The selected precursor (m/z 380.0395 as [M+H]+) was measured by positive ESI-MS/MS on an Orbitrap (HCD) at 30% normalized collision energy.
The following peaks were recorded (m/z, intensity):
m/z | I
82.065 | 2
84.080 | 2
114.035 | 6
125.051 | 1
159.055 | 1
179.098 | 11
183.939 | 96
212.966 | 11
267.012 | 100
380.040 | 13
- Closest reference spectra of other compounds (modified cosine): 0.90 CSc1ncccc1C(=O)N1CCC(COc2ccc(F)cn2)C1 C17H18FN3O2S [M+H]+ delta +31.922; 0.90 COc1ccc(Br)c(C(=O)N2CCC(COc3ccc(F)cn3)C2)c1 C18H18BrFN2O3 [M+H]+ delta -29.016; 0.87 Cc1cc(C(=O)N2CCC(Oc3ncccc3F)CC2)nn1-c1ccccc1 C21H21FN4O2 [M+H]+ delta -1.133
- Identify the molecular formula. C16H15BrFN3O2
- Elemental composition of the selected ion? C16H16BrFN3O2+
- Fragment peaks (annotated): 267.012 C11H12BrN2O+, 212.966 C7H6BrN2O+, 183.939 C6H3BrNO+, 179.098 C10H12FN2+, 114.035 C5H5FNO+
- Putative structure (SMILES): O=C(c1cncc(Br)c1)N1CCC(COc2ccc(F)cn2)C1
